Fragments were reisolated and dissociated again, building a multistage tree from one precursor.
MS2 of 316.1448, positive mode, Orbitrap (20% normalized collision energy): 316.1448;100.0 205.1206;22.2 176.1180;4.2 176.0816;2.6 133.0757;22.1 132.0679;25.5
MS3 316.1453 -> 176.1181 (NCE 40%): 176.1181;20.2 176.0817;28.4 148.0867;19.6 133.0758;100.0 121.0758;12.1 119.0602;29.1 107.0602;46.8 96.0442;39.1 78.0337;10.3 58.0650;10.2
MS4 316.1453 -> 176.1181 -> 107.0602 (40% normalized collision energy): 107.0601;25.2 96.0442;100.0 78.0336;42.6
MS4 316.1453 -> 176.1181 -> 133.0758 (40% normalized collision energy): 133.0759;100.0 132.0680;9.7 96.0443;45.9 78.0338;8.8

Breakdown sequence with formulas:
C17H19FN3O2+ -(C7H5FO2)-> C10H14N3+ -(C4H7N)-> C6H7N2+
C17H19FN3O2+ -(C7H5FO2)-> C10H14N3+ -(C2H5N)-> C8H9N2+
What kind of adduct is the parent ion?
[M+H]+
Formula:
C17H18FN3O2
Top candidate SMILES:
CC(Oc1ccccc1F)C(=O)NC1CN(c2ccccn2)C1
Known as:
2-(2-fluorophenoxy)-N-[1-(pyridin-2-yl)azetidin-3-yl]propanamide
